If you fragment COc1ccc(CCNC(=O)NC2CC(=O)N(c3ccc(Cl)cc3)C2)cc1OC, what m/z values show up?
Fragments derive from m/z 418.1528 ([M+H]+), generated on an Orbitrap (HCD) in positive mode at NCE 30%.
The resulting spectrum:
	(165.0907 41) C10H13O2+
	(182.1174 3) C10H16NO2+
	(194.0365 100) C10H9ClNO+
	(208.0966 23) C11H14NO3+
	(211.0631 22) C10H12ClN2O+
	(225.1234 6) C11H17N2O3+
	(418.1534 2) C21H25ClN3O4+
